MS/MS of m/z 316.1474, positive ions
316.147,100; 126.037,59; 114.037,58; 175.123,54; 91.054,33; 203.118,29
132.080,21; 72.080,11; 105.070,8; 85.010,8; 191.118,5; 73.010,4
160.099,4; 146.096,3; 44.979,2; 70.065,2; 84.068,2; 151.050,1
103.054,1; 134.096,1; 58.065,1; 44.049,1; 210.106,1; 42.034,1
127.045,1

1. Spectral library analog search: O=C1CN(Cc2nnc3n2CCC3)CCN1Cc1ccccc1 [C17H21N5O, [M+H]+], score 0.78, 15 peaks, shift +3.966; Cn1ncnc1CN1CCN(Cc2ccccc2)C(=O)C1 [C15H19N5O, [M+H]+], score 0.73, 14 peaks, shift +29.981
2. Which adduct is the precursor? [M+H]+
3. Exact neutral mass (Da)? 315.1405
4. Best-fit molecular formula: C17H21N3OS
5. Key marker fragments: 91.054 = benzyl/tropylium
6. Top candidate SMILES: n1c(C)sc(CN2CCN(Cc3ccccc3)C(=O)C2)c1C
7. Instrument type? Orbitrap ID-X
8. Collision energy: stepped or merged NCE 20/30/60
